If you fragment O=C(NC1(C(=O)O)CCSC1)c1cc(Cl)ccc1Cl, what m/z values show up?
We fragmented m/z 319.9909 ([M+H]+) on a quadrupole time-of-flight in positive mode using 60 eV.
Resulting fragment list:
productMz: 74.015 | rel_int: 5
productMz: 85.011 | rel_int: 5
productMz: 108.984 | rel_int: 47
productMz: 144.961 | rel_int: 100
productMz: 172.955 | rel_int: 31
productMz: 172.968 | rel_int: 18
productMz: 176.956 | rel_int: 5
Collision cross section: 164.0
